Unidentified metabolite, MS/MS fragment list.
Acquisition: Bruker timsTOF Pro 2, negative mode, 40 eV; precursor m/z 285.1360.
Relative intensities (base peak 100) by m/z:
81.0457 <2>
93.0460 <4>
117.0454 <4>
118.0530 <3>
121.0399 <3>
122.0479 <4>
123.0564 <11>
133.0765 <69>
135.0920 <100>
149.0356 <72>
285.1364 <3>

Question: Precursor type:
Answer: [M-H]-
Question: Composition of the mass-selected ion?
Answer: C15H17N4O2-
Question: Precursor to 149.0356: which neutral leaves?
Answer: C8H12N2
Question: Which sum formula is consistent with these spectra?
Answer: C15H18N4O2
Question: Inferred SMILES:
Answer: Cc1cc(NC(=O)c2cnn3c2CC(C)CC3)c[nH]c1=O
Question: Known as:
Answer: 5-methyl-N-(5-methyl-6-oxo-1,6-dihydropyridin-3-yl)-4H,5H,6H,7H-pyrazolo[1,5-a]pyridine-3-carboxamide
